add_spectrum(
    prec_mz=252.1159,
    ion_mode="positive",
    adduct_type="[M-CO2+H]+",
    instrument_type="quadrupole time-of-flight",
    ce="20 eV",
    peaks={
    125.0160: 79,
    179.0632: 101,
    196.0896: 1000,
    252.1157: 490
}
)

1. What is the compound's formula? C15H18ClNO3
2. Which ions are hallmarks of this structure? 125.0160 = chlorobenzyl
3. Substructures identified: carboxylic acid; amide; benzene ring; piperidine; aryl chloride
4. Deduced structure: CC(C(=O)O)C(=O)N1CCCCC1c1cccc(Cl)c1
5. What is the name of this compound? 3-[2-(3-chlorophenyl)piperidin-1-yl]-2-methyl-3-oxopropanoic acid
